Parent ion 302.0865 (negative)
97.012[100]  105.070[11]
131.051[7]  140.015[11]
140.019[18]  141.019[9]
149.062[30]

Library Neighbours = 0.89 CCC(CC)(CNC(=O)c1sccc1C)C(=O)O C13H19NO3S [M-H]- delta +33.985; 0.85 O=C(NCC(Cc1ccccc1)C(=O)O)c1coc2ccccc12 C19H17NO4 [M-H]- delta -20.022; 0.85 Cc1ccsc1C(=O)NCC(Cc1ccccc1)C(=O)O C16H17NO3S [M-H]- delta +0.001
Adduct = [M-H]-
Formula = C16H17NO3S
Fragments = 149.062 C9H9O2-, 140.019 C6H6NOS-, 97.012 C5H5S-
Smiles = C(=O)(O)C(CNC(=O)c1ccc(C)s1)Cc1ccccc1
Name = 2-benzyl-3-[(5-methylthiophen-2-yl)formamido]propanoic acid
Instrument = Bruker timsTOF Pro 2
Collision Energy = 40 eV
Ccs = 178.1
